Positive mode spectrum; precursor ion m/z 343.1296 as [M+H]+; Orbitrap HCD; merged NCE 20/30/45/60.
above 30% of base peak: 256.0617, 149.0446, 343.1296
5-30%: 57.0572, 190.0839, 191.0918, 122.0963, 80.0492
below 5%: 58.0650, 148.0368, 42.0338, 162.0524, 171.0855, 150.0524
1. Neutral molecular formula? C13H21F3N2O3S
2. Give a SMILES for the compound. CC(C)NC(=O)CN1CC2C(C(F)(F)F)(CCCS2(=O)=O)C1
